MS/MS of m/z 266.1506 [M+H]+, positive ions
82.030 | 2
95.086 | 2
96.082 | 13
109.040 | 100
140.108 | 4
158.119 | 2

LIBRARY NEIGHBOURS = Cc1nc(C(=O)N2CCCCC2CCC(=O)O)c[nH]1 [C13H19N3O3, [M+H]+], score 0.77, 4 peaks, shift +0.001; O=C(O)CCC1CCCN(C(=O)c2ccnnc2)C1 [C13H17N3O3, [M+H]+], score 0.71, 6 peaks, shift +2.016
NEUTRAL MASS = 265.1426
CANDIDATE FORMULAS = C13H19N3O3 (+2.6 ppm), C11H21F2N3S (+3.4 ppm), C12H24ClNO3 (-4.3 ppm), C11H16FN7 (-6.8 ppm); 10 CHNOPSFCl formulas within 10 ppm
FORMULA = C13H19N3O3
FRAGMENTS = 140.108 C8H14NO+, 109.040 C5H5N2O+, 96.082 C6H10N+
SMILES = Cc1[nH]ncc1C(=O)N1CCCC(CCC(=O)O)C1
NAME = 3-[1-(5-methyl-1H-pyrazole-4-carbonyl)piperidin-3-yl]propanoic acid
INSTRUMENT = Bruker timsTOF Pro 2
COLLISION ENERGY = 40 eV
CCS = 160.2
